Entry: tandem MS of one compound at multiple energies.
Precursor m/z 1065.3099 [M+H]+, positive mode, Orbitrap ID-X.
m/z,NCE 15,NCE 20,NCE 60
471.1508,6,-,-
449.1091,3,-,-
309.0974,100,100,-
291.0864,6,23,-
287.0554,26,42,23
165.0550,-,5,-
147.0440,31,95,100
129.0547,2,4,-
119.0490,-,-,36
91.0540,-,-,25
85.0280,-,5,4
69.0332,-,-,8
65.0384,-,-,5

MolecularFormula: C48H56O27
Into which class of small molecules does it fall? Phenylpropanoids and polyketides > Flavonoids > Flavonoid glycosides
Annotation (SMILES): CC1OC(OC2C(Oc3c(-c4ccc(O)cc4)oc4cc(OC5OC(CO)C(O)C(OC6OC(CO)C(O)C(O)C6O)C5OC(=O)C=Cc5ccc(O)cc5)cc(O)c4c3=O)OC(CO)C(O)C2O)C(O)C(O)C1O
In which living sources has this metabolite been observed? Allium ursinum
